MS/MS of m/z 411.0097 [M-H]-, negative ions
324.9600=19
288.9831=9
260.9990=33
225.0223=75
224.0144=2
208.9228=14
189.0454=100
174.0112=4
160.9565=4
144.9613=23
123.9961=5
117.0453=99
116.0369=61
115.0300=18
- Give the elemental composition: C16H14Cl2N4O3S
- Fragmentation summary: 208.9228 C6H3Cl2O2S-, 144.9613 C6H3Cl2-, 117.0453 C7H5N2-, 115.0300 C7H3N2-
- Structure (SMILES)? CN(C)c1nnc(-c2ccc(NS(=O)(=O)c3ccc(Cl)cc3Cl)cc2)o1
- Name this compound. 2,4-dichloro-N-{4-[5-(dimethylamino)-1,3,4-oxadiazol-2-yl]phenyl}benzene-1-sulfonamide
- Which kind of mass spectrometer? Bruker timsTOF Pro 2
- CE: 60 eV
- CCS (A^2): 210.9
